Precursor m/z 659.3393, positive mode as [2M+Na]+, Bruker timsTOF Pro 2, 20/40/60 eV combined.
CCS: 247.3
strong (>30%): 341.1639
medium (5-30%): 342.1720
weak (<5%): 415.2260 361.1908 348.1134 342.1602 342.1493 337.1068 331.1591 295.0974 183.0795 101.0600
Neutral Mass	318.1744
Formula	C18H23FN2O2
Fragments	341.1639 C18H23FN2NaO2+
Groups	aniline nitrogen; nitrile; benzene ring; piperidine; aryl fluoride
Name	2-fluoro-6-{4-[(oxan-2-yl)methoxy]piperidin-1-yl}benzonitrile
Smiles	N#Cc1c(F)cccc1N1CCC(OCC2CCCCO2)CC1
